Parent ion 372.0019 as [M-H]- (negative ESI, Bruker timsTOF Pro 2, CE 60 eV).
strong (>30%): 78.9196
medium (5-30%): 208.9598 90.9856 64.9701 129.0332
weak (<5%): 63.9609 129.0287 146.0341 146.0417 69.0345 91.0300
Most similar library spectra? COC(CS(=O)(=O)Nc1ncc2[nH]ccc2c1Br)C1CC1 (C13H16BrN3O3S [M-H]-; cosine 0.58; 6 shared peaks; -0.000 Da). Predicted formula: C13H16BrN3O3S. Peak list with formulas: 90.9856 C2H3O2S-, 78.9196 Br-, 64.9701 HO2S-. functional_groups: sulfonamide, pyridine, aryl bromide. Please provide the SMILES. O=S(=O)(CCOCC1CC1)Nc1ncc2[nH]ccc2c1Br.
